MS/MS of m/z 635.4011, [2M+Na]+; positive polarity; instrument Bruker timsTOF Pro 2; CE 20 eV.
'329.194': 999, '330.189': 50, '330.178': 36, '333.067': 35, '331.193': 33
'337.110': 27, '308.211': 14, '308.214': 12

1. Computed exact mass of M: 306.2056
2. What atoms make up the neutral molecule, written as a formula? C16H26N4O2
3. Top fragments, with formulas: 329.194 C16H26N4NaO2+
